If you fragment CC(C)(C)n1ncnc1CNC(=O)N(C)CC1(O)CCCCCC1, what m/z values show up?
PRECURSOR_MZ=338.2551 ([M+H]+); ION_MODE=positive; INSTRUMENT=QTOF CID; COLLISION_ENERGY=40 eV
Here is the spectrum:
67.055	9;
70.040	4;
79.055	6;
81.070	4;
82.041	39;
99.067	81;
107.086	18;
109.102	45;
125.046	88;
125.120	4;
140.144	100;
156.088	3;
158.154	3;
166.123	16;
207.161	2;
264.182	3
